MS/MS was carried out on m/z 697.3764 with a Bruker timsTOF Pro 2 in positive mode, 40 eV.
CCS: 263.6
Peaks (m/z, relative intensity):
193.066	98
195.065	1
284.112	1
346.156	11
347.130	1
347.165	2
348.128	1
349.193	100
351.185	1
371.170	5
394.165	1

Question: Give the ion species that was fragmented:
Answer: [2M+H]+
Question: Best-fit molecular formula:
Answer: C22H24N2O2
Question: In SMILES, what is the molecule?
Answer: CC(=O)NCC1CCN(C(=O)c2ccc3c(c2)Cc2ccccc2-3)CC1
Question: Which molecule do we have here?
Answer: N-{[1-(9H-fluorene-2-carbonyl)piperidin-4-yl]methyl}acetamide
